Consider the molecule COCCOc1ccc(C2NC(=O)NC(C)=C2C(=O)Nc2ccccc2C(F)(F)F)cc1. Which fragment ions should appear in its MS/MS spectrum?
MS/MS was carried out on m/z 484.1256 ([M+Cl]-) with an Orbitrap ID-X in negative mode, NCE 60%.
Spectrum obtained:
41.998/24, 160.037/100, 185.048/20
